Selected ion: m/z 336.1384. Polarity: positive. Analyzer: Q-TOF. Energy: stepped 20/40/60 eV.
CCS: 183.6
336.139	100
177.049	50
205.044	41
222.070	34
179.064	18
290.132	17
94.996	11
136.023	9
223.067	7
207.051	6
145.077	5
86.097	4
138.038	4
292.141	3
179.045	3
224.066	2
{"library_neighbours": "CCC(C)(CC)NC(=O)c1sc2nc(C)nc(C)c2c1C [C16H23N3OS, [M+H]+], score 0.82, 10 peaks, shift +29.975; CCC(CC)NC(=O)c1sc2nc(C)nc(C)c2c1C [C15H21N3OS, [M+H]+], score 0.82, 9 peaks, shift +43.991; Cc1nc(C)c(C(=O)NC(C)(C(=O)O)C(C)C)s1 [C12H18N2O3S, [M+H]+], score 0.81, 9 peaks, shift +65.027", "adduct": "[M+H]+", "candidate_formulas": "C9H21N9OS2 (+0.2 ppm), C16H21N3O3S (+2.3 ppm), C11H22ClN7OS (+4.8 ppm), C18H19F2NO3 (-6.5 ppm); 60 CHNOPSFCl formulas within 10 ppm", "formula": "C16H21N3O3S", "neutral_losses": "CH2O2 (formic acid (or H2O + CO)) to 290.132", "name": "2-methyl-2-({2,4,5-trimethylthieno[2,3-d]pyrimidin-6-yl}formamido)pentanoic acid", "smiles": "CCCC(C)(NC(=O)c1sc2nc(C)nc(C)c2c1C)C(=O)O"}
